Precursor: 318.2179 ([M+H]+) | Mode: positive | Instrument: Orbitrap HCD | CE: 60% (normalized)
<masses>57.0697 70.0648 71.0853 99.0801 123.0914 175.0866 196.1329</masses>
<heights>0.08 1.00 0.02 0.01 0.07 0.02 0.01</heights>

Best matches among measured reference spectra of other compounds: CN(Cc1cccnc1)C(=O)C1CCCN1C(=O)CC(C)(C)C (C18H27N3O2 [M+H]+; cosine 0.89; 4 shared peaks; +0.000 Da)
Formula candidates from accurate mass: C18H27N3O2 (+0.9 ppm), C15H28FN3O3 (-2.7 ppm), C17H32ClNO2 (-4.8 ppm); 7 CHNOPSFCl formulas within 5 ppm
Elemental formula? C18H27N3O2
Motif-indicating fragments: 70.0648 = pyrrolinium (proline/pyrrolidine immonium); 57.0697 = butyl cation
Enter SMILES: CCc1cccnc1NC(=O)C1CCCN1C(=O)CC(C)(C)C
